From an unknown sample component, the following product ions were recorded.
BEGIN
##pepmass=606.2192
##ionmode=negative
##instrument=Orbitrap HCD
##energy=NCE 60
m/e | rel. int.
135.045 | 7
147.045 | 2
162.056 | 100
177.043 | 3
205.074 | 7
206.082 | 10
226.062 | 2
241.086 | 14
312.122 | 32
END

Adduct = [M-H]-
Formula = C29H37NO13
Rdbe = 12
Smiles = CC(=O)N1CCc2ccc(O)c(OC3OC(COC4OCC(O)(CO)C4O)C(O)C(O)C3O)c2C1Cc1ccc(O)cc1
